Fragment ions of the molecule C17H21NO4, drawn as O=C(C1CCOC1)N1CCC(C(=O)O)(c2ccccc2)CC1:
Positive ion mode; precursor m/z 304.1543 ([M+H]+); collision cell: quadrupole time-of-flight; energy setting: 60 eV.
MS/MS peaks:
>30% | 91.055 [C7H7+], 128.063 [C10H8+]
5-30% | 77.040 [C6H5+], 103.055 [C8H7+], 105.070 [C8H9+], 115.055 [C9H7+], 117.070 [C9H9+], 127.055 [C10H7+], 131.086 [C10H11+], 141.070 [C11H9+], 143.086 [C11H11+], 160.112 [C11H14N+]
<5% | 79.056 [C6H7+], 82.066 [C5H8N+], 99.045 [C5H7O2+], 105.034 [C7H5O+], 143.074 [C10H9N+], 144.081 [C10H10N+], 158.097 [C11H12N+], 170.097 [C12H12N+]
